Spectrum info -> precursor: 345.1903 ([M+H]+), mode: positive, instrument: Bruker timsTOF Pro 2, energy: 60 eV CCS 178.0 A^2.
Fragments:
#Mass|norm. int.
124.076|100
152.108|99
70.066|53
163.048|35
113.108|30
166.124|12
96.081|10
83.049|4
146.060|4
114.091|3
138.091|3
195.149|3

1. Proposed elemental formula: C16H23F3N4O
2. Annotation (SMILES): O=C(NC1CCN(Cc2nccn2CC(F)(F)F)CC1)C1CCC1
3. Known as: N-(1-{[1-(2,2,2-trifluoroethyl)-1H-imidazol-2-yl]methyl}piperidin-4-yl)cyclobutanecarboxamide
